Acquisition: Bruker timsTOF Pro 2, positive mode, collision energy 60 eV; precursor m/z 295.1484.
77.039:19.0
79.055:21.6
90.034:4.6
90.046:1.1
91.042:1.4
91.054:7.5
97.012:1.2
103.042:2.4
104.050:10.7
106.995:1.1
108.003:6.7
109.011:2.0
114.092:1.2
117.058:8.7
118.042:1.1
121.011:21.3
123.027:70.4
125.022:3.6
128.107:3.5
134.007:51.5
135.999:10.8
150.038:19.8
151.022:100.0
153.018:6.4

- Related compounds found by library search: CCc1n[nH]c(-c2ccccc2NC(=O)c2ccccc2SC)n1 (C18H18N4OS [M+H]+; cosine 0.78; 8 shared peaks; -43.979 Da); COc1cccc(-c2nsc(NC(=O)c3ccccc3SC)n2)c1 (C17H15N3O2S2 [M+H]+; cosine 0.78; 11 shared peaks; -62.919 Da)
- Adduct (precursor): [M+H]+
- Which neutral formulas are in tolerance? C10H17F3N6O (-1.6 ppm), C15H22N2O2S (+3.1 ppm), C8H19FN8OS (+8.4 ppm); 25 CHNOPSFCl formulas within 10 ppm
- Assigned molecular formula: C15H22N2O2S
- Fingerprint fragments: 77.039 = phenyl
- What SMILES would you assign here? CSc1ccccc1C(=O)NCC(C)N1CCOCC1
